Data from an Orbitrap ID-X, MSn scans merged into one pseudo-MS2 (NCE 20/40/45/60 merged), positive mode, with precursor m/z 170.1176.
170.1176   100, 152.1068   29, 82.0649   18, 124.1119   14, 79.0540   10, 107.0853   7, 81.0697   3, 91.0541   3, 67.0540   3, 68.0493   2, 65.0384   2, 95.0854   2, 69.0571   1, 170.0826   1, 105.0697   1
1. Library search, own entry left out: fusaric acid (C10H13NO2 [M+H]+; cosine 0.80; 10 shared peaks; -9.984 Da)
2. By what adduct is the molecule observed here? [M+H]+
3. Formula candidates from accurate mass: C9H15NO2 (+0.3 ppm)
4. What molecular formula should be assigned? C9H15NO2
5. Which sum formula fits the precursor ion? C9H16NO2+
6. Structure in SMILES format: C(=O)(O)C1CCC2CCNC2C1
